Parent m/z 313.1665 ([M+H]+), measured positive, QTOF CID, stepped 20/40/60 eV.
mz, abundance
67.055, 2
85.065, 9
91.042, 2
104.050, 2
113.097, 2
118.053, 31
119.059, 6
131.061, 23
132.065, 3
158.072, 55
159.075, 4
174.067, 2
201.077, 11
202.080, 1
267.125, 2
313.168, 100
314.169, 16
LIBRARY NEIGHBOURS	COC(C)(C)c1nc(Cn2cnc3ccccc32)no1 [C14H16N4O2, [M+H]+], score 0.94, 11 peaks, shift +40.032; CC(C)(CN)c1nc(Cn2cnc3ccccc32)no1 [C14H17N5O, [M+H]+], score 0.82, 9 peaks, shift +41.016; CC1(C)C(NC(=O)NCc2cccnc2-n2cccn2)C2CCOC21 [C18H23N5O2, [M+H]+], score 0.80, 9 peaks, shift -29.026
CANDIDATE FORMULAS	C12H23F3N4S (-1.1 ppm), C11H26Cl2N6 (-1.2 ppm), C17H20N4O2 (+1.9 ppm); 32 CHNOPSFCl formulas within 10 ppm
FORMULA	C17H20N4O2
SMILES	CCOC1(c2nc(Cn3cnc4ccccc43)no2)CCCC1
